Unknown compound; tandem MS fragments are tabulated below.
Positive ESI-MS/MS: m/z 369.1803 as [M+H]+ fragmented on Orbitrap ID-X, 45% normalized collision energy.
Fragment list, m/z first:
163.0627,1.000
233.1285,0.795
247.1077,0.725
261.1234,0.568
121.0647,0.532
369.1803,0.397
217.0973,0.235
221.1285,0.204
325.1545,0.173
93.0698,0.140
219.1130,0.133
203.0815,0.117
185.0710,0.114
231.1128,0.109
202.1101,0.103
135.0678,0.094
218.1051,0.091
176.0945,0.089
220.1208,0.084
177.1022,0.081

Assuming [M+H]+, subtracting the adduct gives 369.1803 - 1.0073 = 368.1730 Da for the neutral.
At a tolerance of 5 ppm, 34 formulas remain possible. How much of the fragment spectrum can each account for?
C16H25ClN6O2 +0.7 ppm, 98%
C15H25N6O3P +1.2 ppm, 100%
C21H24N2O4 -1.6 ppm, 100%
C14H21FN8O3 +2.6 ppm, 100%
C18H25FN2O5 -4.7 ppm, 95%
Fragment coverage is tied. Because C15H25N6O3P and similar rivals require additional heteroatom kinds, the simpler C21H24N2O4 is chosen (-1.6 ppm; RDBE 11).
Taking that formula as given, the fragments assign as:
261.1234 C14H17N2O3+, loss of C7H8O
247.1077 C13H15N2O3+, loss of C8H10O
233.1285 C13H17N2O2+, loss of C8H8O2
221.1285 C12H17N2O2+, loss of C9H8O2
217.0973 C12H13N2O2+, loss of C9H12O2
163.0627 C9H9NO2+, loss of C12H16NO2
121.0647 C8H9O+, loss of C13H16N2O3
Conclusion: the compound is COc1cc(NC(=O)COc2cccc(C)c2)ccc1N1CCCCC1=O, formula C21H24N2O4.
